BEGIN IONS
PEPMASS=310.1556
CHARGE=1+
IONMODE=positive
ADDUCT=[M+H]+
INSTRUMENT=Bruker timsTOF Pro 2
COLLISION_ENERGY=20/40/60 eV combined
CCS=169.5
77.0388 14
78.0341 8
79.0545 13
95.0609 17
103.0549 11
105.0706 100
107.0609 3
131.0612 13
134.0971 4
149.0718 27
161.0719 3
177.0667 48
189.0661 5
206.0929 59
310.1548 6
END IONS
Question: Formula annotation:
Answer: C18H19N3O2
Question: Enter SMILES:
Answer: CC(c1ccccc1)N1CC(C(=O)Nc2ccccn2)CC1=O
